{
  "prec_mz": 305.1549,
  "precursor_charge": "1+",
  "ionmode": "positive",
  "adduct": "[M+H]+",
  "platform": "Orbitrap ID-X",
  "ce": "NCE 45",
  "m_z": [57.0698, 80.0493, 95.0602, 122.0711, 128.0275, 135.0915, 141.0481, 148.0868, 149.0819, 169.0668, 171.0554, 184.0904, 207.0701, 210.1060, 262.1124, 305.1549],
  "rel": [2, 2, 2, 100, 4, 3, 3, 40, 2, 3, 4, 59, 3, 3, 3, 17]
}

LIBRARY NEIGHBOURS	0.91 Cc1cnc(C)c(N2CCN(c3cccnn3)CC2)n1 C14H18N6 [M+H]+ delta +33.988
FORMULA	C14H20N6S
RDBE	8
GROUPS	piperazine; pyrimidine
SMILES	CC(C)(C)c1nnc(N2CCN(c3ncccn3)CC2)s1
NAME	2-[4-(5-tert-butyl-1,3,4-thiadiazol-2-yl)piperazin-1-yl]pyrimidine
